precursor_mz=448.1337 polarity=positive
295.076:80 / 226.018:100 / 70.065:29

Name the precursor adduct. [M+H]+
Candidate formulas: C21H22FN3O5S (0.0 ppm), C16H29Cl2FN3O4P (+1.7 ppm), C22H23F2N3OS2 (+3.0 ppm); 130 CHNOPSFCl formulas within 5 ppm
Molecular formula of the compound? C21H22FN3O5S
Ion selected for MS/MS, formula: C21H23FN3O5S+
Which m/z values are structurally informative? 70.065 = pyrrolinium (proline/pyrrolidine immonium)
Which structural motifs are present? amide; lactam; sulfonamide; benzene ring; pyrrolidine; aryl fluoride
Structure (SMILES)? Cc1ccc(NC(=O)C2CCCN2S(=O)(=O)c2cc3c(cc2C)NC(=O)CO3)cc1F
Instrument: Orbitrap ID-X
CE: NCE 30%
